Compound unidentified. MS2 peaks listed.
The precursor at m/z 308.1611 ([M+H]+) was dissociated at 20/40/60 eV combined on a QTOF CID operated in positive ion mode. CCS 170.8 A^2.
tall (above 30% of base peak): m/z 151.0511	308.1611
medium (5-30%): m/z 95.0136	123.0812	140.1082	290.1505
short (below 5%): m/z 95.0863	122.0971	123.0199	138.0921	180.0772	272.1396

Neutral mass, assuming [M+H]+: 308.1611 - 1.0073 = 307.1538 Da.
10 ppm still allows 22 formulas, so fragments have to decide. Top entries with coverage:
C15H21N3O4 +2.0 ppm, 98%
C13H26NO5P -3.4 ppm, 87%
C13H18FN7O -6.1 ppm, 75%
With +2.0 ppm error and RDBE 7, C15H21N3O4 fits the fragments better than the alternatives.
My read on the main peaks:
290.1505 C15H20N3O3+, loss of water (H2O)
272.1396 C15H18N3O2+, loss of two waters (H4O2)
151.0511 C7H7N2O2+, loss of C8H15NO2
140.1082 C8H14NO+, loss of C7H8N2O3
123.0812 C8H11O+, loss of C7H11N3O3
95.0863 C7H11+, loss of C8H11N3O4
95.0136 C5H3O2+, loss of C10H19N3O2
Each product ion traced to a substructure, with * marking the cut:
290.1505 *C(=O)CCC1CCCCN1C(=O)c1ccc(=O)n(CC)n1
151.0511 *C(=O)c1ccc(=O)n(CC)n1
We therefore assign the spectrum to CCn1nc(C(=O)N2CCCCC2CCC(=O)O)ccc1=O, a compound of formula C15H21N3O4.
